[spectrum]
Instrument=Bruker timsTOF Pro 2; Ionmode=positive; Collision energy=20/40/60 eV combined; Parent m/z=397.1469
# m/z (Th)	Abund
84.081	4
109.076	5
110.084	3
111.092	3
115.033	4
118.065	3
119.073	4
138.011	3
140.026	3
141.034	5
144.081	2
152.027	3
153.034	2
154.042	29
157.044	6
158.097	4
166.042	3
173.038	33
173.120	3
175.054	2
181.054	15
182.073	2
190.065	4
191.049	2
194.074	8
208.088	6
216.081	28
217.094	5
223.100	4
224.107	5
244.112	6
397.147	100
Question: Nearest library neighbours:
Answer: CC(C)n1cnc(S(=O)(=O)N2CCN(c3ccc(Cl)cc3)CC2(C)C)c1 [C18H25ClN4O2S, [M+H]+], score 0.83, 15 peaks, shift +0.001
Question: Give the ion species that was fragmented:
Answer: [M+H]+
Question: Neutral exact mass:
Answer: 396.1387
Question: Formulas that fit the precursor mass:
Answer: C14H28Cl2F2N2O4 (+0.5 ppm), C18H25ClN4O2S (+2.4 ppm), C14H27F3O7S (-8.4 ppm); 150 CHNOPSFCl formulas within 10 ppm
Question: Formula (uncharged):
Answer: C18H25ClN4O2S
Question: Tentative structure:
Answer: CCn1cc(S(=O)(=O)N2CCN(c3ccc(Cl)cc3)CC2(C)C)nc1C
